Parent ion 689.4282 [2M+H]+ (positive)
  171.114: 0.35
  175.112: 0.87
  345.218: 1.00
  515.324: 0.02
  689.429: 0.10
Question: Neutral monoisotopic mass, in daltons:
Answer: 344.2100
Question: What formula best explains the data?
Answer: C20H28N2O3
Question: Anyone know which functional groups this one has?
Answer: amide, lactam, methoxy, benzene ring
Question: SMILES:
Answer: COc1ccc(C2(NC(=O)C3CC(=O)N(C(C)C)C3)CCCC2)cc1
Question: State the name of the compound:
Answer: N-[1-(4-methoxyphenyl)cyclopentyl]-5-oxo-1-(propan-2-yl)pyrrolidine-3-carboxamide
Question: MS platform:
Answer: Bruker timsTOF Pro 2
Question: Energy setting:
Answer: 20 eV
Question: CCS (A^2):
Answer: 257.7
